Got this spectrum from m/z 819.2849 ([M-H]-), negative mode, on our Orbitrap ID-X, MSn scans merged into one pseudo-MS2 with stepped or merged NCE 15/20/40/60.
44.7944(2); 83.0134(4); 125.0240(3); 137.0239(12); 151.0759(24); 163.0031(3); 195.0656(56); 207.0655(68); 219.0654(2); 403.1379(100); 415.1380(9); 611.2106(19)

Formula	C43H48O16
Name	Dryocrassin ABBA
Smiles	CCCC(=O)c1c(O)c(CC2=C(O)C(C)(C)C(=O)C(C(C)=O)=C2O)c(O)c(Cc2c(O)c(CC3=C(O)C(C)(C)C(=O)C(C(C)=O)=C3O)c(O)c(C(=O)CCC)c2O)c1O
